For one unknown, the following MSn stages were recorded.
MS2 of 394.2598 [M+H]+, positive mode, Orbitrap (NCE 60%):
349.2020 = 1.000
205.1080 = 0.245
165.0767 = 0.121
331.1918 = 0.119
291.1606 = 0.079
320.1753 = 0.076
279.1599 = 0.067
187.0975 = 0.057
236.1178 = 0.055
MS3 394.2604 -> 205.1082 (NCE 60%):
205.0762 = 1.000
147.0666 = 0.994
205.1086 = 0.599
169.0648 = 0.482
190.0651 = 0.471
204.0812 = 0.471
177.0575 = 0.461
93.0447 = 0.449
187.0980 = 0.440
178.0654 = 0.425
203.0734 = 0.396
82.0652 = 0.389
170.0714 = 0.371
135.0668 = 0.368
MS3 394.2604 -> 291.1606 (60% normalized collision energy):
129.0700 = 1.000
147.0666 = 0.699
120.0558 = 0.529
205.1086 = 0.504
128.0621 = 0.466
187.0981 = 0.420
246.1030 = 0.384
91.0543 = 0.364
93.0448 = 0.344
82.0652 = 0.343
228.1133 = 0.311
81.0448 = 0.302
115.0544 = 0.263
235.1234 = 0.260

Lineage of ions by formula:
C23H32N5O+ -(C13H19N)-> C10H13N4O+
C23H32N5O+ -(C5H13NO)-> C18H19N4+
- State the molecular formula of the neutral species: C23H31N5O
- Molecular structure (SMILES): OC1CC(CN(C)C)N(c2cc(N3CCC(=Cc4ccccc4)CC3)ncn2)C1
